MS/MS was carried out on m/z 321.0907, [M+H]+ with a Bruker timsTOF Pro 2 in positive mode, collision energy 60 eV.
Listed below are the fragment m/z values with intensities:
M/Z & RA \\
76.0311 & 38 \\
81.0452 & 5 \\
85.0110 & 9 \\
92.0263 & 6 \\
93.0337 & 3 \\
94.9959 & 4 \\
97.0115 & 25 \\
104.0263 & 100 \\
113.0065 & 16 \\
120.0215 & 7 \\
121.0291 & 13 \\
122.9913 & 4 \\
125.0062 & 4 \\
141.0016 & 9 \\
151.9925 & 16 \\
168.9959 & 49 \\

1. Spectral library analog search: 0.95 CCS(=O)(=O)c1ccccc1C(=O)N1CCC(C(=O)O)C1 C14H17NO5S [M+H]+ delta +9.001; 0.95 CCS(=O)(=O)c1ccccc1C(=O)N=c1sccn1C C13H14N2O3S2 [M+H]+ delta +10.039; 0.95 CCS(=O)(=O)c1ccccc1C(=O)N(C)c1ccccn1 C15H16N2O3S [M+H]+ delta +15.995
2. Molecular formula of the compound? C15H16N2O4S
3. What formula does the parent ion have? C15H17N2O4S+
4. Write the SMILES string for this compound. O=S(=O)(c1ccccc1C(=O)Nc1cccnc1O)C(C)C
